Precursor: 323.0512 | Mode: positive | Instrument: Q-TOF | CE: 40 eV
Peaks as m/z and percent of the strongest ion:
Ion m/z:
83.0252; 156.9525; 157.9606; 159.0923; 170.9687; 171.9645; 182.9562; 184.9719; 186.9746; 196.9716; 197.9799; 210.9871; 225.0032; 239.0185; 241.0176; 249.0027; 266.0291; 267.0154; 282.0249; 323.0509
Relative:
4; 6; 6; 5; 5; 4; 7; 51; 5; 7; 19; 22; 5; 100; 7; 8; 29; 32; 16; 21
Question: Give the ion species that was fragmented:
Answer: [M+H]+
Question: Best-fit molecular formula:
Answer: C13H15BrN4O
Question: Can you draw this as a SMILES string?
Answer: Cc1noc(C2CCN(c3cc(Br)ccn3)CC2)n1
